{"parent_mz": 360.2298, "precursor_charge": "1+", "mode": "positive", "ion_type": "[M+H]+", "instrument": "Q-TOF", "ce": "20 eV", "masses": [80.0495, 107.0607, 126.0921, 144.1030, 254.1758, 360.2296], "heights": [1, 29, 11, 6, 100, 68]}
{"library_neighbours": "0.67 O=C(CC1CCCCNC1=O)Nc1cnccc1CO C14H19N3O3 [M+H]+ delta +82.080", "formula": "C20H29N3O3", "fragments": "126.0921 C7H12NO+, 107.0607 C6H7N2+", "rdbe": "8", "groups": "amide; alcohol; pyridine", "smiles": "O=C(CC1CCCC1)NC1CCC(C(=O)Nc2cnccc2CO)CC1", "name": "4-(2-cyclopentylacetamido)-N-[4-(hydroxymethyl)pyridin-3-yl]cyclohexane-1-carboxamide"}
